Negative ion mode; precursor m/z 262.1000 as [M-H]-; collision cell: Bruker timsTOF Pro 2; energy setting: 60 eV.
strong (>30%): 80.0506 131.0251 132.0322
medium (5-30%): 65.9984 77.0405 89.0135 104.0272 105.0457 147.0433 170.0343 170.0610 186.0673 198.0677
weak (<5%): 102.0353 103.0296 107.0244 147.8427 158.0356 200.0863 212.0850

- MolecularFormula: C13H14FN3O2
- Can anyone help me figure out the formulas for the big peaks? 198.0677 C11H8N3O-, 186.0673 C10H8N3O-, 170.0343 C9H4N3O-, 132.0322 C7H4N2O-, 131.0251 C7H3N2O-, 107.0244 C5H3N2O-, 105.0457 C6H5N2-, 80.0506 C5H6N-
- What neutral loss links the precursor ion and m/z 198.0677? C2H5FO
- Deduced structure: CC1(F)CCN(C(=O)c2cc(-c3ccoc3)n[nH]2)C1
